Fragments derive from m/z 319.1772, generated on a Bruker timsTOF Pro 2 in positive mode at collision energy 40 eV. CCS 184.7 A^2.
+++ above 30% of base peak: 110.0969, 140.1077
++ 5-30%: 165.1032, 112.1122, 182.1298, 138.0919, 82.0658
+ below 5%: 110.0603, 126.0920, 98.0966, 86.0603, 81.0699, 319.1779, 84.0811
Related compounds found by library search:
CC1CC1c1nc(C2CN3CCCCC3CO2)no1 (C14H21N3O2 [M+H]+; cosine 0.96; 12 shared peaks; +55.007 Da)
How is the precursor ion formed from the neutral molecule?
[M+H]+
Candidate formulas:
C16H22N4O3 (+2.3 ppm), C14H24F2N4S (+3.0 ppm), C16H30O2S2 (+3.8 ppm), C13H23F5N2O (-9.8 ppm); 24 CHNOPSFCl formulas within 10 ppm
Molecular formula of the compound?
C16H22N4O3
Which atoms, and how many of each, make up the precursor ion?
C16H23N4O3+
Structure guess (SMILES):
C1CCCN2CC(c3noc(Cc4c(C)noc4C)n3)OCC12
